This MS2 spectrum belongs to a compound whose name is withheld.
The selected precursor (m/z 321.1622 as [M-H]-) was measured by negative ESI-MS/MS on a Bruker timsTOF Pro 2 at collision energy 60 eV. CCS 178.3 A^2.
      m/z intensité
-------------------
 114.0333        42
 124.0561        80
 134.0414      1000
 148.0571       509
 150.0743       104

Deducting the [M-H]- adduct from the precursor gives 321.1622 + 1.0073 = 322.1695 Da.
My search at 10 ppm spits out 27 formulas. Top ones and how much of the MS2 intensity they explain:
C17H23FN2O3 +0.6 ppm, 100%
C12H26N4O4S +6.2 ppm, 100%
C17H26N2O2S -6.3 ppm, 94%
C15H20F2N6 -7.1 ppm, 100%
C13H19FN8O +9.0 ppm, 100%
C17H23FN2O3 and C15H20F2N6 explain the fragments about equally well. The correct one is C17H23FN2O3 (+0.6 ppm, RDBE 7).
With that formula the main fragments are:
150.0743 C9H9FN-, loss of C8H13NO3
148.0571 C9H7FN-, loss of C8H15NO3
134.0414 C8H5FN-, loss of C9H17NO3
124.0561 C7H7FN-, loss of C10H15NO3
114.0333 C8H4N-, loss of C9H18FNO3
Each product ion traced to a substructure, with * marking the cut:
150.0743 *CCN(*)c1ccc(F)cc1C
148.0571 *CCN(*)c1ccc(F)cc1C
134.0414 *CN(*)c1ccc(F)cc1C
124.0561 *N(*)c1ccc(F)cc1C
Answer: C17H23FN2O3, CCCN(CC(=O)O)C1CCCN(c2ccc(F)cc2C)C1=O
